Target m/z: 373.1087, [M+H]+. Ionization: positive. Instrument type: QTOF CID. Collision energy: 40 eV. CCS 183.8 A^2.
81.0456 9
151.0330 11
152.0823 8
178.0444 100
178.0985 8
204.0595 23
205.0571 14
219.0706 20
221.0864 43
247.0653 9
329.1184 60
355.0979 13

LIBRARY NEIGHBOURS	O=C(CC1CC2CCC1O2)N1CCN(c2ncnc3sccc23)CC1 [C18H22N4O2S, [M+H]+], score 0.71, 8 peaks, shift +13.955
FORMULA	C16H16N6O3S
GROUPS	carboxylic acid, amide, piperazine, thiophene, pyrazole, pyrimidine
SMILES	Cn1nc(C(=O)O)cc1C(=O)N1CCN(c2ncnc3ccsc23)CC1
